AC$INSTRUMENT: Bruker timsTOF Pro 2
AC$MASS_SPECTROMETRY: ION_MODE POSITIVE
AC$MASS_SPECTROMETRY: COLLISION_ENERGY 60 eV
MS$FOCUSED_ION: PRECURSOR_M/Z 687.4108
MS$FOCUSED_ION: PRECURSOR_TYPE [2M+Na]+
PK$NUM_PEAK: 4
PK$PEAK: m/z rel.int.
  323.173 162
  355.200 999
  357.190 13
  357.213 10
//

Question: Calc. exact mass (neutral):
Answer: 332.2100
Question: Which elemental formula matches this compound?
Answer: C19H28N2O3
Question: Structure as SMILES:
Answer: C(C)C(CC)(CNC(=O)Cc1cccc(N2CCCC2=O)c1)OC
Question: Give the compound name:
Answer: N-(2-ethyl-2-methoxybutyl)-2-[3-(2-oxopyrrolidin-1-yl)phenyl]acetamide
